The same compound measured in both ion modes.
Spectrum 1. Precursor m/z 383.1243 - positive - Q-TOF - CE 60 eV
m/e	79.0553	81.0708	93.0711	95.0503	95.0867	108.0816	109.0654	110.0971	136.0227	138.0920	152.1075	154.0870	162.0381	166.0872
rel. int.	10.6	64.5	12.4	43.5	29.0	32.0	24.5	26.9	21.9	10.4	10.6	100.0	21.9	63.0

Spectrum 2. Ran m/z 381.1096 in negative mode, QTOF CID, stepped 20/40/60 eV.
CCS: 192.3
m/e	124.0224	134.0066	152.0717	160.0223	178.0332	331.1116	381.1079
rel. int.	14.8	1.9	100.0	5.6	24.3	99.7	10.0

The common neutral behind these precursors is 382.1170 from 383.1243 as [M+H]+, 382.1169 from 381.1096 as [M-H]-.
- Proposed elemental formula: C18H20F2N2O3S
- Determine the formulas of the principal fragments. from the [M+H]+ precursor, 152.1075 C9H14NO+; 110.0971 C7H12N+; 95.0867 C7H11+; 81.0708 C6H9+
- Name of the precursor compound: N-{2-[(difluoromethyl)sulfanyl]phenyl}-3-(1,3-dioxo-octahydro-1H-isoindol-2-yl)propanamide
- Resolved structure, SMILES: O=C(CCN1C(=O)C2CCCCC2C1=O)Nc1ccccc1SC(F)F
